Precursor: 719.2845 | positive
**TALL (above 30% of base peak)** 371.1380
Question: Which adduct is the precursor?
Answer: [2M+Na]+
Question: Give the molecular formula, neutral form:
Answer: C21H20N2O3
Question: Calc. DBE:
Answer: 13
Question: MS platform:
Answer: Bruker timsTOF Pro 2
Question: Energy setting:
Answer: 20 eV
Question: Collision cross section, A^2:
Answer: 257.2
